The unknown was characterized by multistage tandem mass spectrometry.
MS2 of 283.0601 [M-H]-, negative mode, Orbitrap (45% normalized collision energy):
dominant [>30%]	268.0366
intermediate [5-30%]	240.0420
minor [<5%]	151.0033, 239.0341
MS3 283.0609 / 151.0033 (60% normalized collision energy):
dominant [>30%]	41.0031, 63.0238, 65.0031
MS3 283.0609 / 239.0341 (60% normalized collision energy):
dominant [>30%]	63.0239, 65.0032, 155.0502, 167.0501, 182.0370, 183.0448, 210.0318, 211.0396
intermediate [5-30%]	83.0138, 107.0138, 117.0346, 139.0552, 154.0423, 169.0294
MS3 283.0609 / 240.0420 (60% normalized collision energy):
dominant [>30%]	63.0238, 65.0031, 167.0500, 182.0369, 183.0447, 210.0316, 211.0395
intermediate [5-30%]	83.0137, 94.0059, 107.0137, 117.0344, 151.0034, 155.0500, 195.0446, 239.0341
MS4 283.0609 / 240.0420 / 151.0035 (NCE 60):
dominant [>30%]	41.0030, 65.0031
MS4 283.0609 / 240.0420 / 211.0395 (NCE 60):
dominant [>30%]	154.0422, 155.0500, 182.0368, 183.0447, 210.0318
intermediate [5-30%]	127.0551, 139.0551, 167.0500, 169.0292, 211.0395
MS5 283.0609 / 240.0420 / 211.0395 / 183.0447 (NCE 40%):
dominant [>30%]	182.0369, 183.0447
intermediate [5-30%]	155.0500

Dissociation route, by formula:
C16H11O5-, minus C2H4O gives C14H7O4-
C16H11O5-, minus C2H3O gives C14H8O4-, minus CHO gives C13H7O3-, minus CO gives C12H7O2-
Which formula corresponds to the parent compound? C16H12O5
Molecule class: Phenylpropanoids and polyketides > Flavonoids > O-methylated flavonoids
Record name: acacetin
Which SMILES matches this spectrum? COc1ccc(-c2cc(=O)c3c(O)cc(O)cc3o2)cc1
Reported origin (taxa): Ginkgo biloba, Carthamus tinctorius and others
